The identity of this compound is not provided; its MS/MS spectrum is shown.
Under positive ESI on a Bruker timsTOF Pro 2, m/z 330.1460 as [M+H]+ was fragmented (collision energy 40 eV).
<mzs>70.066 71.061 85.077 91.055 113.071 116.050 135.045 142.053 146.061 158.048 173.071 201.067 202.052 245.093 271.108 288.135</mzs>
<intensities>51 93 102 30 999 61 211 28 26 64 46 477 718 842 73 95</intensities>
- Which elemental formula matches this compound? C17H19N3O4
- Deduced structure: COc1ccccc1-c1cc(C(=O)N2CCN(C(C)=O)CC2)no1
